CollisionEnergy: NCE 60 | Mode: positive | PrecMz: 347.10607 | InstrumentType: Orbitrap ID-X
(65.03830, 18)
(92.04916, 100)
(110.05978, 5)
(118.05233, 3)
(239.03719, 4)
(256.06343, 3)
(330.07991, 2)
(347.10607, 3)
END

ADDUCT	[M+H]+
FORMULA	C18H14N6S
